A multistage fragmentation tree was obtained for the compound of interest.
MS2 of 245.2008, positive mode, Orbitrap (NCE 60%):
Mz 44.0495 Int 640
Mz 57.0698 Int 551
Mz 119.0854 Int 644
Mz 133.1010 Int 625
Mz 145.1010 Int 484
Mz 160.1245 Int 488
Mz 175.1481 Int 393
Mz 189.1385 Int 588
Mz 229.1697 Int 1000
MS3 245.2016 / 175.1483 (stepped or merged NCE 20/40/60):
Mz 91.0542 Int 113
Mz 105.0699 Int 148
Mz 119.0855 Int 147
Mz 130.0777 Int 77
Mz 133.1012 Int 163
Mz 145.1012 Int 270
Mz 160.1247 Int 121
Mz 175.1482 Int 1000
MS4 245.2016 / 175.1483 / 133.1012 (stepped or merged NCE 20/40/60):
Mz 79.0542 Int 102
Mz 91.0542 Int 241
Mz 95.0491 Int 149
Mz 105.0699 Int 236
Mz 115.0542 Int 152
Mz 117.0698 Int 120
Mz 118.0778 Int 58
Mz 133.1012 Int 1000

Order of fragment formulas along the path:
C16H25N2+, minus C3H6N2 gives C13H19+, minus C3H6 gives C10H13+
1. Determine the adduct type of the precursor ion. [M+H]+
2. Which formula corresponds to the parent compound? C16H24N2
3. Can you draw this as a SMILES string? Cc1cc(C(C)(C)C)cc(C)c1CC1=NCCN1
4. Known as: xylometazoline
